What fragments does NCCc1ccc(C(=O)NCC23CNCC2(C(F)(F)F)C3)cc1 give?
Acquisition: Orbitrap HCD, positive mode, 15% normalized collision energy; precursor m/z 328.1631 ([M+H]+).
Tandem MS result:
abundant (>30%): 328.163 [C16H21F3N3O+], 148.075 [C9H10NO+]
less abundant (5-30%): 119.049 [C8H7O+], 164.068 [C7H9F3N+]
low abundance (<5%): 165.102 [C9H13N2O+], 310.152 [C16H19F3N3+]
